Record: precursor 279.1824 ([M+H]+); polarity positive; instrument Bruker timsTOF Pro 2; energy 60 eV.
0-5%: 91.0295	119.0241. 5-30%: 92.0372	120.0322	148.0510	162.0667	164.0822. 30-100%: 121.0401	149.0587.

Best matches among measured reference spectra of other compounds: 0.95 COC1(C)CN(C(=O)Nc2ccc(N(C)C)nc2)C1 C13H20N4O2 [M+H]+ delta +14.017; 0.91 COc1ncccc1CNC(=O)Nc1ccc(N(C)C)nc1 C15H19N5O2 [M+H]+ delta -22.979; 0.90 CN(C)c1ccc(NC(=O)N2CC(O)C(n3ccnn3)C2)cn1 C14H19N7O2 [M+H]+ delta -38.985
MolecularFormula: C14H22N4O2
Annotate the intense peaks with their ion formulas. 164.0822 C8H10N3O+, 162.0667 C8H8N3O+, 148.0510 C7H6N3O+, 121.0401 C6H5N2O+, 120.0322 C6H4N2O+, 119.0241 C6H3N2O+, 92.0372 C5H4N2+
2D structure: CC1CN(C(=O)Nc2ccc(N(C)C)nc2)CC(C)O1
